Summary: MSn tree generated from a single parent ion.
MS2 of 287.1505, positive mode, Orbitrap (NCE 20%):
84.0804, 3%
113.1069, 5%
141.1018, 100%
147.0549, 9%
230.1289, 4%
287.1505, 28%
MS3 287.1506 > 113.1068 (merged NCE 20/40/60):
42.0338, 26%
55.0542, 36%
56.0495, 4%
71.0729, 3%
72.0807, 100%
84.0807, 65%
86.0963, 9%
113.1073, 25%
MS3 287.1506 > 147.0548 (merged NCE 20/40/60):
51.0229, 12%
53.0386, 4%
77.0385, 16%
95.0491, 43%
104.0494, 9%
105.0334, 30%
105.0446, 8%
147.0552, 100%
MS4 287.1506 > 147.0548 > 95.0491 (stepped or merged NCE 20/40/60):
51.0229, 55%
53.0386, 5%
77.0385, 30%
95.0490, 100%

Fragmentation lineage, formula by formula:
C15H19N4O2+ -(C9H6N2O2)-> C6H13N2+
C15H19N4O2+ -(C7H12N2O)-> C8H7N2O+ -(C2N2)-> C6H7O+
1. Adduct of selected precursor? [M+H]+
2. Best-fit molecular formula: C15H18N4O2
3. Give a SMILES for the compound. CC1(C)CNC(=O)C1NCc1nnc(-c2ccccc2)o1
